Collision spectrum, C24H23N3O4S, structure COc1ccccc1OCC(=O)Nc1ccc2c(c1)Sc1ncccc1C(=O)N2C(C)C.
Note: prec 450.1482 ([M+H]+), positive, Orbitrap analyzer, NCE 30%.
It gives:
m/z	I	assignment
122.0361	31	C7H6O2+
125.0596	30	C7H9O2+
137.0596	46	C8H9O2+
256.0542	100	C13H10N3OS+
284.0494	40
298.1014	71	C16H16N3OS+
417.1686	32	C24H23N3O4+
450.1480	93	C24H24N3O4S+
